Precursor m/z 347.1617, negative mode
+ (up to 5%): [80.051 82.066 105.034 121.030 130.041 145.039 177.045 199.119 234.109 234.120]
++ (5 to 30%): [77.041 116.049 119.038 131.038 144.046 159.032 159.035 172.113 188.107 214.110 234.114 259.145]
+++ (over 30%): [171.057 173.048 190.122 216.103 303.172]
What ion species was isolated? [M-H]-
Neutral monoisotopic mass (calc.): 348.1685
Candidate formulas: C18H24N2O5 (+1.3 ppm), C22H24N2S (+8.5 ppm), C15H25F5O3 (-9.8 ppm); 55 CHNOPSFCl formulas within 10 ppm
Formula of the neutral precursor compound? C18H24N2O5
Calculated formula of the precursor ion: C18H23N2O5-
Main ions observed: 303.172 C17H23N2O3-; 259.145 C15H19N2O2-; 173.048 C10H7NO2-; 119.038 C7H5NO-; 77.041 C6H5-
Detected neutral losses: CO2 (carbon dioxide) to 303.172
Annotated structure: c1(C(=O)O)ccc(C(=O)NC(CC(C)C)C(=O)N2CCOCC2)cc1
Substance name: 4-{[(2S)-4-methyl-1-(morpholin-4-yl)-1-oxopentan-2-yl]carbamoyl}benzoic acid
Instrument: Bruker timsTOF Pro 2
Which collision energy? 40 eV
Collision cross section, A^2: 199.9
